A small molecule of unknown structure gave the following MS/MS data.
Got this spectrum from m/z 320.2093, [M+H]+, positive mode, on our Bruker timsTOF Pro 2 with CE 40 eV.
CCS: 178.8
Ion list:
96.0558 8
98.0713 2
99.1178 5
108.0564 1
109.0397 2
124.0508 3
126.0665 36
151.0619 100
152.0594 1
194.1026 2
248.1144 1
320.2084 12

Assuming [M+H]+, subtracting the adduct gives 320.2093 - 1.0073 = 319.2020 Da for the neutral.
Got 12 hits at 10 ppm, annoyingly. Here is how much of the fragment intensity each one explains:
C14H30N3O3P -1.4 ppm, 95%
C16H25N5O2 +3.8 ppm, 100%
C11H26ClN9 +6.4 ppm, 98%
C15H29NO6 +7.9 ppm, 95%
Best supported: C16H25N5O2, mass error +3.8 ppm, RDBE 7.
Taking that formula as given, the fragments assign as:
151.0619 C6H7N4O+, loss of C10H19NO
99.1178 C7H15+, loss of C9H11N5O2
The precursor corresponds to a C16H25N5O2 species with structure CCCCC(CC)C(=O)N(C)Cc1nnc2c(=O)n(C)ccn12.
